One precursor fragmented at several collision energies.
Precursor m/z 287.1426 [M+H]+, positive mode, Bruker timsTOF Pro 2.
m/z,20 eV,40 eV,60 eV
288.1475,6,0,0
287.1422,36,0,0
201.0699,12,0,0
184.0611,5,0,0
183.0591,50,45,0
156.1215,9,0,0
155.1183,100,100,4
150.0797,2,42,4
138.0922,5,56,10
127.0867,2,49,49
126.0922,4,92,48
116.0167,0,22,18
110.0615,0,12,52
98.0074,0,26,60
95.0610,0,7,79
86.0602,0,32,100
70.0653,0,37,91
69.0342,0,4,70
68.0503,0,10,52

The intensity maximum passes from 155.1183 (C8H15N2O+) at low energy to 86.0602 (C4H8NO+) at high energy.
FRAGMENTS	201.0699 C8H13N2O2S+; 183.0591 C8H11N2OS+; 155.1183 C8H15N2O+; 138.0922 C8H12NO+; 127.0867 C6H11N2O+; 126.0922 C7H12NO+; 116.0167 C4H6NOS+; 110.0615 C6H8NO+
FORMULA	C13H22N2O3S
SMILES	O=C1CCCN1C1CCN(S(=O)(=O)CC2CCC2)C1
